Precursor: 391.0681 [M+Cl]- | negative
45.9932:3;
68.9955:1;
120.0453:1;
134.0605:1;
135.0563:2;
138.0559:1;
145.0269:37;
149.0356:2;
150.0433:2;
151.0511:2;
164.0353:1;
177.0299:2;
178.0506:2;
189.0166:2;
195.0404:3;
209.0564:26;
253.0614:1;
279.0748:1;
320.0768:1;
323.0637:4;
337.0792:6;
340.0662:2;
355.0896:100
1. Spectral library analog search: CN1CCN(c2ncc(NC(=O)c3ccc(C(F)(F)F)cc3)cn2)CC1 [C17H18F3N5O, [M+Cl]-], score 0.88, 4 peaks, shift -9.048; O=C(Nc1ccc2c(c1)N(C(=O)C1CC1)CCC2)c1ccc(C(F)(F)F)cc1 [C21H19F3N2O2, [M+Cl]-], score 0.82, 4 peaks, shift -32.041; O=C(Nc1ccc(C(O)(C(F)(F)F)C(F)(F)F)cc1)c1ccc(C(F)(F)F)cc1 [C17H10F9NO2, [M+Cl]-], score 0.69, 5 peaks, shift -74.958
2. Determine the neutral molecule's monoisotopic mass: 356.0984
3. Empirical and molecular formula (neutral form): C16H15F3N2O4
4. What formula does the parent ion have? C16H15ClF3N2O4-
5. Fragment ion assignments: 355.0896 C16H14F3N2O4-, 337.0792 C16H12F3N2O3-, 323.0637 C15H10F3N2O3-, 209.0564 C9H9N2O4-, 145.0269 C7H4F3-, 45.9932 NO2-
6. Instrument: Orbitrap ID-X, MSn scans merged into one pseudo-MS2
7. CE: NCE 15/20/40/60 merged
